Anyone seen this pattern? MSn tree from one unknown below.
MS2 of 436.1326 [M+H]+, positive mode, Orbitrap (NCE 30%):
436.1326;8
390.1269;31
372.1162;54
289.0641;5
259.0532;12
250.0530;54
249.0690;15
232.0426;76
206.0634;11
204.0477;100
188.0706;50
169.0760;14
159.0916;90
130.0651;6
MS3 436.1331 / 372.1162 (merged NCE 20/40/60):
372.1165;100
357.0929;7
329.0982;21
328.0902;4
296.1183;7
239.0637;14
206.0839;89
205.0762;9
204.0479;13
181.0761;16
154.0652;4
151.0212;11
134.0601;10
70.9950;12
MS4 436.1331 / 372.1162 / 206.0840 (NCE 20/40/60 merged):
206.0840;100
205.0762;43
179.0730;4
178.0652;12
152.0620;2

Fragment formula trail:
C23H22N3O4S+, minus CH4O3 gives C22H18N3OS+
Q: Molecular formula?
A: C23H21N3O4S
Q: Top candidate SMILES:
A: COc1cccc(-c2nc(CC(=O)NC(Cc3c[nH]c4ccccc34)C(=O)O)cs2)c1
